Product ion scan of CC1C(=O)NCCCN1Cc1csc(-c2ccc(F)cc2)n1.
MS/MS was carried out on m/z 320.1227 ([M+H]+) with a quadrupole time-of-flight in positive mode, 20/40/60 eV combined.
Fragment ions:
DOMINANT (>30%):
192.029 235.071 292.128
INTERMEDIATE (5-30%):
70.997 122.041 221.055 249.086 320.123
MINOR (<5%):
84.082 209.055
